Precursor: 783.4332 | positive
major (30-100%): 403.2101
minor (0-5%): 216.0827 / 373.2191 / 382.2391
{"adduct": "[2M+Na]+", "formula": "C22H28N4O2", "fragments": "403.2101 C22H28N4NaO2+", "rdbe": "11", "instrument": "Bruker timsTOF Pro 2", "collision_energy": "stepped 20/40/60 eV", "ccs": "281.8"}
